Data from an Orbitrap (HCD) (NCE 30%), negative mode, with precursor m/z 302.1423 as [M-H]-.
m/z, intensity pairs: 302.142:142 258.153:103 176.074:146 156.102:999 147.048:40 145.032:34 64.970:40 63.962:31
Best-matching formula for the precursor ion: C14H24NO4S-. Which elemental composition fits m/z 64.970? HO2S-. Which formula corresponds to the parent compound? C14H25NO4S. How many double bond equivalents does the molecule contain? 3. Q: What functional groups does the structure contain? carboxylic acid, sulfonamide, piperidine. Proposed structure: C1CCC(CCC(=O)O)CN1S(=O)(=O)CCC1CCC1.
